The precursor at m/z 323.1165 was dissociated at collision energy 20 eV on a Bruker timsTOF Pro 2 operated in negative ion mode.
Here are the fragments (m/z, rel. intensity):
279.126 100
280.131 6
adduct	[M-H]-
formula	C16H21ClN2O3
smiles	C1CN(C(C(=O)O)c2cccc(Cl)c2)CCC1CC(=O)NC
name	2-(3-chlorophenyl)-2-{4-[(methylcarbamoyl)methyl]piperidin-1-yl}acetic acid
